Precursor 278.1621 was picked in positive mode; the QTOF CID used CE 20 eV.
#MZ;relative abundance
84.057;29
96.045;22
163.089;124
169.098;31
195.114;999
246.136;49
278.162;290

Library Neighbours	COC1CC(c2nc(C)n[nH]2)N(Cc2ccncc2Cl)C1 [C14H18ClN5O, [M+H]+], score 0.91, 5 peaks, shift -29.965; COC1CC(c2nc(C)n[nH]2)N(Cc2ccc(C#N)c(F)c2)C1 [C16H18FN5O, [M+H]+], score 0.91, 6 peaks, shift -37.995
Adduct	[M+H]+
Formula	C13H19N5O2
Precursor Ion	C13H20N5O2+
Fragments	246.136 C12H16N5O+, 195.114 C10H15N2O2+, 163.089 C9H11N2O+
Neutral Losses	CH4O (methanol) to 246.136
Smiles	COC1CC(c2nc(C)n[nH]2)N(Cc2cc(C)no2)C1
